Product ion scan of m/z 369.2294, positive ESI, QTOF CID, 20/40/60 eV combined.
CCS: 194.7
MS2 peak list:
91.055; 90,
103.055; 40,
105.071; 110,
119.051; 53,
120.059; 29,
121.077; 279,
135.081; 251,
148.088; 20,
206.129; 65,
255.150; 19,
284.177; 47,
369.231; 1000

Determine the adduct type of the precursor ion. [M+H]+. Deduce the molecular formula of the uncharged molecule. C21H28N4O2. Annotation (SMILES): COCc1ccc(CN2CC(NC(=O)C3CC3)C(c3nccn3C)C2)cc1.
